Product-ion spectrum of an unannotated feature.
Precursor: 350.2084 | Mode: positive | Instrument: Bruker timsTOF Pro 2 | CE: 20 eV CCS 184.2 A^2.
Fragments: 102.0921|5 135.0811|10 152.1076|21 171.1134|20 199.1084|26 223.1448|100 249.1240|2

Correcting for [M+H]+, the parent compound comes out at 350.2084 - 1.0073 = 349.2011 Da.
Filtering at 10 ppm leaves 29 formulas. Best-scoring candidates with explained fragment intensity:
C15H28FN3O5 -0.5 ppm, 100%
C11H27N9O2S +0.8 ppm, 100%
C18H27N3O4 +2.8 ppm, 100%
Candidate C18H27N3O4 preferred (+2.8 ppm, RDBE 7); candidates such as C15H28FN3O5 achieve the same coverage only with more heteroatom kinds.
Reading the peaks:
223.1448 C12H19N2O2+, loss of C6H9NO2
199.1084 C9H15N2O3+, loss of C9H13NO
171.1134 C8H15N2O2+, loss of C10H13NO2
152.1076 C9H14NO+, loss of C9H14N2O3
135.0811 C9H11O+, loss of C9H17N3O3
102.0921 C5H12NO+, loss of C13H16N2O3
Solution: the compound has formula C18H27N3O4 and SMILES COc1ccc(CCNC(=O)C(C)NC(=O)NCC2CCCO2)cc1.
Stereochemistry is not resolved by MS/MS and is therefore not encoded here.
